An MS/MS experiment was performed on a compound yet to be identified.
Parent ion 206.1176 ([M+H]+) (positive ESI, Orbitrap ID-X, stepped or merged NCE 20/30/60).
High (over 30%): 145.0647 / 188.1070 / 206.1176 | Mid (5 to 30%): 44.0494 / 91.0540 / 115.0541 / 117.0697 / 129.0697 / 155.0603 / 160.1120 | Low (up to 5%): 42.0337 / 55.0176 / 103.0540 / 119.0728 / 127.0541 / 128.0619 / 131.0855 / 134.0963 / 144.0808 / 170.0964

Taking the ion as [M+H]+, the neutral mass is 206.1176 - 1.0073 = 205.1103 Da.
Candidates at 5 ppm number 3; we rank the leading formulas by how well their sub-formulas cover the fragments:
C12H15NO2 +0.2 ppm, 92%
C5H15N7S -3.1 ppm, 12%
C7H16ClN5 +4.4 ppm, 12%
m/z 188.1070 cannot arise from C5H15N7S, but from C12H15NO2 it is readily C12H14NO+.
Consensus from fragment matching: C12H15NO2 (+0.2 ppm error, RDBE 6).
Fragment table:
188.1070 C12H14NO+, loss of water (H2O)
145.0647 C10H9O+, loss of C2H7NO
117.0697 C9H9+, loss of C3H7NO2
115.0541 C9H7+, loss of C3H9NO2
44.0494 C2H6N+, loss of C10H10O2
Proposed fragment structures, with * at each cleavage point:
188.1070 *C(=O)C1CN(C)CC1c1ccccc1
Conclusion: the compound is C1(C(=O)O)CN(C)CC1c1ccccc1, formula C12H15NO2.
